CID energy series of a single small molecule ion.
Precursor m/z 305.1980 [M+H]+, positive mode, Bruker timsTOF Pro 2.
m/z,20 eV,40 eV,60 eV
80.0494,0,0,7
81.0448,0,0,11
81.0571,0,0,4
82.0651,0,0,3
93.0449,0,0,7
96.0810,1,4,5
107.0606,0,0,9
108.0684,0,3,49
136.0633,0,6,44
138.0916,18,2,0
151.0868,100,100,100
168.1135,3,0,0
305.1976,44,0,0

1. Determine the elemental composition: C16H24N4O2
2. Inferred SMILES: Cc1noc(C)c1C(C)CNC(=O)c1cc(C(C)C)n(C)n1
